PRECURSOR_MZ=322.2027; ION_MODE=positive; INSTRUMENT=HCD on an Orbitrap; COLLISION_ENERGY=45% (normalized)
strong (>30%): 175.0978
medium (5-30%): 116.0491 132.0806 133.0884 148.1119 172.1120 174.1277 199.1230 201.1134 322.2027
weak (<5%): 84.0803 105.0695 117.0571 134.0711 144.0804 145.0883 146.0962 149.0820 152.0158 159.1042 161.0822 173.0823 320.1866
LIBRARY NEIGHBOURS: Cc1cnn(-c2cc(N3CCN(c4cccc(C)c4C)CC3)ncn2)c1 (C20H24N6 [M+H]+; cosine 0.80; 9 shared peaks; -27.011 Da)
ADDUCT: [M+H]+
CANDIDATE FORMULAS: C19H23N5 (+0.2 ppm), C11H24F5N5 (+0.7 ppm), C16H24FN5O (-3.3 ppm); 7 CHNOPSFCl formulas within 5 ppm
FORMULA: C19H23N5
FRAGMENTS: 201.1134 C11H13N4+, 175.0978 C9H11N4+, 174.1277 C12H16N+, 172.1120 C12H14N+, 148.1119 C10H14N+, 133.0884 C9H11N+, 132.0806 C9H10N+, 116.0491 C8H6N+
SMILES: Cc1cccc(N2CCN(c3nc4cccnc4n3C)CC2)c1C
NAME: 1-(2,3-dimethylphenyl)-4-{3-methyl-3H-imidazo[4,5-b]pyridin-2-yl}piperazine
